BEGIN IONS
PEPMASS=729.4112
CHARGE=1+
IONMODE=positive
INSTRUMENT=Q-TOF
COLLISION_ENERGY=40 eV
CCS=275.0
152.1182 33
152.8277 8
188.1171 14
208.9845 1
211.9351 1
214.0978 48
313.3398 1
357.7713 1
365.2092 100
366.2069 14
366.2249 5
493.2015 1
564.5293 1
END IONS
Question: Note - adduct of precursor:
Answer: [2M+H]+
Question: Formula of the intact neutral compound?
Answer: C20H24N6O
Question: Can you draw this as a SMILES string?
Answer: Cc1ccc(-n2cc(NC(=O)N3CCCCC3c3cn[nH]c3)cn2)c(C)c1
